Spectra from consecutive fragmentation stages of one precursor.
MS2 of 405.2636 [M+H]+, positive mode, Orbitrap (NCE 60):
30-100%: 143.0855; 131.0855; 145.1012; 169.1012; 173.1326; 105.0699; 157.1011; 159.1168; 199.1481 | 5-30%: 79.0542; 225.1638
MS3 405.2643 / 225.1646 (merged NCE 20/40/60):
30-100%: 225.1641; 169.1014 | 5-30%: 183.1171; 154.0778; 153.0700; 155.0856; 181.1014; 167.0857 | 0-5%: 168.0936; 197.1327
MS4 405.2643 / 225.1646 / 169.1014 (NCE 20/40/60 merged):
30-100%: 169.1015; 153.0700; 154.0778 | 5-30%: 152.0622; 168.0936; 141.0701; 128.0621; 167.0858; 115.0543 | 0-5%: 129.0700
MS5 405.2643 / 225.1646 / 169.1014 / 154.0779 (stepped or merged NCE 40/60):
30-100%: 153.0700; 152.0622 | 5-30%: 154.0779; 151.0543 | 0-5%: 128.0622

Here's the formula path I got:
C24H37O5+, minus C7H16O5 gives C17H21+, minus C4H8 gives C13H13+, minus CH3 gives C12H10+
Question: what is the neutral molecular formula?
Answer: C24H36O5
Question: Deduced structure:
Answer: CCC(C)C(=O)OC1CC(C)C=C2C=CC(C)C(CCC3CC(O)CC(=O)O3)C21
Question: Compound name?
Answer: lovastatin
